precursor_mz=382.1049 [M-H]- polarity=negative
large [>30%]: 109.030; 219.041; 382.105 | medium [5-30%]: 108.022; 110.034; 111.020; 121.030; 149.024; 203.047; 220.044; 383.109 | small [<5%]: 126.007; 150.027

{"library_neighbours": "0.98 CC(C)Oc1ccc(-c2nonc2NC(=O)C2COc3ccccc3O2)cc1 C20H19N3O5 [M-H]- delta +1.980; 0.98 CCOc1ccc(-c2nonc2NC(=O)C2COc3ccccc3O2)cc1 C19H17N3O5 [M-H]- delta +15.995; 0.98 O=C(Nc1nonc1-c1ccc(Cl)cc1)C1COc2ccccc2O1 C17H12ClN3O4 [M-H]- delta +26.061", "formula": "C19H17N3O6", "smiles": "COc1ccc(-c2nonc2NC(=O)C2COc3ccccc3O2)cc1OC", "instrument": "Bruker timsTOF Pro 2", "collision_energy": "20 eV", "ccs": "188.5"}
